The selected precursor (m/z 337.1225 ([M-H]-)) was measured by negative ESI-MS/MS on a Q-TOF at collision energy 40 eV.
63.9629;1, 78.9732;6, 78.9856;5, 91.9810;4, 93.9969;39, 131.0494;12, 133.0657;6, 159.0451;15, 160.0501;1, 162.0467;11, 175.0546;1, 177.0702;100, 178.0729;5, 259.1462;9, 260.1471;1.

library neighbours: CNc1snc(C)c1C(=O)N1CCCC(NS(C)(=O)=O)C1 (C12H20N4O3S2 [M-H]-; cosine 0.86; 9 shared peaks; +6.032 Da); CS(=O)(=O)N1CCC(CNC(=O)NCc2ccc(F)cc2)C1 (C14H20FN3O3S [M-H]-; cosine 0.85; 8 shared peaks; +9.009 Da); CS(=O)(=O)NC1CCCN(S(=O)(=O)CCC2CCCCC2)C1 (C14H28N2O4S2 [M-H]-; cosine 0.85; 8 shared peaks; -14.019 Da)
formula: C16H22N2O4S
fragments: 259.1462 C15H19N2O2-, 177.0702 C6H13N2O2S-, 162.0467 C5H10N2O2S-, 159.0451 C10H7O2-, 133.0657 C9H9O-, 131.0494 C9H7O-, 93.9969 CH4NO2S-, 78.9732 HNO2S-
smiles: CS(=O)(=O)NC1CCCN(C(=O)C2COc3ccccc3C2)C1
name: N-[1-(3,4-dihydro-2H-1-benzopyran-3-carbonyl)piperidin-3-yl]methanesulfonamide
